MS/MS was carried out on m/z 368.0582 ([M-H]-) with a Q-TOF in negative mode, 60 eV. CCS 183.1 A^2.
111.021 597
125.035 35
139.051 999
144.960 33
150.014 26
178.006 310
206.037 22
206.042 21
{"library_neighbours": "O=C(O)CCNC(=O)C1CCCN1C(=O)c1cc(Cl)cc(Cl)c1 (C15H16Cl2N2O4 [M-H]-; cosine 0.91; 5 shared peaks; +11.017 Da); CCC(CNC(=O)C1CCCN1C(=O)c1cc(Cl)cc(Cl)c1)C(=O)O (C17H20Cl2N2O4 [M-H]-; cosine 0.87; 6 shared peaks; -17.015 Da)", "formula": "C16H17Cl2N3O3", "fragments": "178.006 C9H5ClNO-; 139.051 C6H7N2O2-; 111.021 C4H3N2O2-", "smiles": "O=C1CC(NC(=O)C2CCCN2C(=O)c2cc(Cl)cc(Cl)c2)CN1", "name": "1-(3,5-dichlorobenzoyl)-N-(5-oxopyrrolidin-3-yl)pyrrolidine-2-carboxamide"}
